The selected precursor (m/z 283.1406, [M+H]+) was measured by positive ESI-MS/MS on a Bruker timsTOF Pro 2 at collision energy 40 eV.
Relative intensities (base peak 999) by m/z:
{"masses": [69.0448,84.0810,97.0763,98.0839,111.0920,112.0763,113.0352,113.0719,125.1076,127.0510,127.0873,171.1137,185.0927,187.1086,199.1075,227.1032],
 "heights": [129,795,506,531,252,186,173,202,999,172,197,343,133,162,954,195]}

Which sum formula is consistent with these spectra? C12H18N4O4. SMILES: Cc1noc(COCC(=O)N2CCCNC(=O)C2C)n1.
